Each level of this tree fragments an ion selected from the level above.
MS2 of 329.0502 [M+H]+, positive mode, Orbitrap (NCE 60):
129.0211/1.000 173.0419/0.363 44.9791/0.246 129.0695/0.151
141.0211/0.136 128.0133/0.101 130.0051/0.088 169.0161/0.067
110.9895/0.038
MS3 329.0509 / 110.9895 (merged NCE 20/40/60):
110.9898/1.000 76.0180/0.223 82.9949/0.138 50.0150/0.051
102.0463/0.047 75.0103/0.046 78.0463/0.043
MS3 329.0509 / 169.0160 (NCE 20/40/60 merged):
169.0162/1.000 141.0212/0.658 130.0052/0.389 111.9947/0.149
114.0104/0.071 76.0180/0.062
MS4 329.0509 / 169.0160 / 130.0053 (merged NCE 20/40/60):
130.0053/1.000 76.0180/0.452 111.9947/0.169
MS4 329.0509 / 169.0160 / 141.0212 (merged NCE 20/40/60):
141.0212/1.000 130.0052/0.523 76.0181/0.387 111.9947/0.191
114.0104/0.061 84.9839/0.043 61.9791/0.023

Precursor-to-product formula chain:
C17H14ClN2OS+, minus C10H8S gives C7H6ClN2O+, minus C2HN gives C5H5ClNO+
C17H14ClN2OS+, minus C10H8S gives C7H6ClN2O+, minus CO gives C6H6ClN2+
State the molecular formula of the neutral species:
C17H13ClN2OS
What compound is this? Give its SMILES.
O=C(CSc1ccc2ccccc2c1)Nc1ccc(Cl)cn1
